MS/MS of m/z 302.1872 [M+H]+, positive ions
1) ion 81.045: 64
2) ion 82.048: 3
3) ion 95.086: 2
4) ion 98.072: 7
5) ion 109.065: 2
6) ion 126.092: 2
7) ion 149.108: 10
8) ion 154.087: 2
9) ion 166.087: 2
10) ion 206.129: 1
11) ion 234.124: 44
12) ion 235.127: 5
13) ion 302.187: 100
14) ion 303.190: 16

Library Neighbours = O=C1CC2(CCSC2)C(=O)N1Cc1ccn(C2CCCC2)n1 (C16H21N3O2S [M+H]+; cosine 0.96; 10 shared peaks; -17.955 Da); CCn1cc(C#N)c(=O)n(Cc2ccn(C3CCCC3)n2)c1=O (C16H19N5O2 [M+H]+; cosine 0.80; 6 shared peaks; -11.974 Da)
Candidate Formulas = C17H23N3O2 (+3.0 ppm), C16H28ClNO2 (-3.1 ppm), C14H24F5N (-9.9 ppm); 16 CHNOPSFCl formulas within 10 ppm
Formula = C17H23N3O2
Fragments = 234.124 C12H16N3O2+; 149.108 C9H13N2+; 81.045 C4H5N2+
Smiles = O=C1CC2(CCCC2)C(=O)N1Cc1ccn(C2CCCC2)n1
Instrument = Bruker timsTOF Pro 2
Collision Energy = 20/40/60 eV combined
Ccs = 174.5
